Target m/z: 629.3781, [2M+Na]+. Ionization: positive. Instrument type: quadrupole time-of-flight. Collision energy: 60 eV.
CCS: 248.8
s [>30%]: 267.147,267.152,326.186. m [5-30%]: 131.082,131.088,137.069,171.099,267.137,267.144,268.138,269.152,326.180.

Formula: C17H25N3O2
Smiles: CC(C)(CC(N)=O)NCC(=O)NC(c1ccccc1)C1CC1
